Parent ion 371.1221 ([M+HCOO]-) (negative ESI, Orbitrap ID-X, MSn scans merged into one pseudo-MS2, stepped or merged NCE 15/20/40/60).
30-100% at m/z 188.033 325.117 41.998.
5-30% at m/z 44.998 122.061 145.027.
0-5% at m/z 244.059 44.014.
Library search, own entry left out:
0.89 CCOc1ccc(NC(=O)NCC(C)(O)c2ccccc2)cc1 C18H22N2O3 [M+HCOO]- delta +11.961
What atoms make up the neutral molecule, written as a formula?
C16H17F3N2O2
Precursor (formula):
C17H18F3N2O4-
Write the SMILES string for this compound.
Cn1cccc1C(O)CCNC(=O)c1cccc(C(F)(F)F)c1
